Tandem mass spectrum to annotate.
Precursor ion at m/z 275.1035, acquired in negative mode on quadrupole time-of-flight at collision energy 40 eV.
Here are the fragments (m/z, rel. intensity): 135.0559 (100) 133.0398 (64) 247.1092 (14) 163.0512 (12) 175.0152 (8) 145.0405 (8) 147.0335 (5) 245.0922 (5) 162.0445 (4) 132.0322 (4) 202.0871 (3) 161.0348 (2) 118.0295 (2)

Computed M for [M-H]-: 275.1035 + 1.0073 = 276.1108
The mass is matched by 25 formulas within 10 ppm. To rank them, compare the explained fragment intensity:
C14H16N2O4 -0.8 ppm, 100%
C10H12N8O2 +8.9 ppm, 94%
C8H17N6O3P +2.9 ppm, 92%
For C14H16N2O4, m/z 247.1092 corresponds to C13H15N2O3-; C10H12N8O2 offers no such fragment.
Scoring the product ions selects C14H16N2O4 (mass error -0.8 ppm, RDBE 8).
Interpretation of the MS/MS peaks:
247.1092 C13H15N2O3-, loss of carbon monoxide (CO)
175.0152 C8H3N2O3-, loss of C6H12O
163.0512 C8H7N2O2-, loss of C6H8O2
147.0335 C8H5NO2-, loss of C6H10NO2
145.0405 C8H5N2O-, loss of C6H10O3
135.0559 C7H7N2O-, loss of C7H8O3
133.0398 C7H5N2O-, loss of C7H10O3
The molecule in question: N-(3-oxo-3,4-dihydro-2H-1,4-benzoxazin-8-yl)oxane-2-carboxamide (C14H16N2O4), SMILES O=C1COc2c(cccc2NC(=O)C2CCCCO2)N1.
